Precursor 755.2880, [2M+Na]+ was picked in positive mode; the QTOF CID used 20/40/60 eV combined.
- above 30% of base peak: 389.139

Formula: C20H19FN4O2
Fragments: 389.139 C20H19FN4NaO2+
Rdbe: 13
